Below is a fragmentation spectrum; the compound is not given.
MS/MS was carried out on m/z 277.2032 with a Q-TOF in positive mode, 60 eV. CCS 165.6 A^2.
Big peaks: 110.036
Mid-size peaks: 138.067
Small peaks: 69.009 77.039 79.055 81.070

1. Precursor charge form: [M+H]+
2. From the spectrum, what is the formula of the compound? C15H24N4O
3. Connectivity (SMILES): CCn1nc(C)c(C(=O)N2CCC(C)C3(CCC3)C2)n1
4. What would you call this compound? 6-(2-ethyl-5-methyl-2H-1,2,3-triazole-4-carbonyl)-9-methyl-6-azaspiro[3.5]nonane
